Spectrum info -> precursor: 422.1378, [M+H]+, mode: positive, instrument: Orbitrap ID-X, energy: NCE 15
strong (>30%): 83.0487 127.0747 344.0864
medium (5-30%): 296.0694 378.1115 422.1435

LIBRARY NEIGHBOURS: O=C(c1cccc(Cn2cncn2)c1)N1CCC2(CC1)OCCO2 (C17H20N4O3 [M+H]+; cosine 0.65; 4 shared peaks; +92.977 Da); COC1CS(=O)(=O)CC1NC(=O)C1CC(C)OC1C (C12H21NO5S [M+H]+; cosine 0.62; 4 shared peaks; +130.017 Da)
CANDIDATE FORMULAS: C19H23N3O6S (-0.6 ppm), C28H20FNS (+1.1 ppm), C17H28NO7PS (-4.5 ppm), C13H28ClN3O8S (+4.7 ppm), C19H20FN3O7 (+4.7 ppm); 91 CHNOPSFCl formulas within 5 ppm
FORMULA: C19H23N3O6S
CLASS: Organoheterocyclic compounds / Azaspirodecane derivatives
SMILES: Cc1ccc(S(=O)(=O)CCc2noc(C(=O)N3CCC4(CC3)OCCO4)n2)cc1
NAME: 8-{3-[2-(4-METHYLBENZENESULFONYL)ETHYL]-1,2,4-OXADIAZOLE-5-CARBONYL}-1,4-DIOXA-8-AZASPIRO[4.5]DECANE
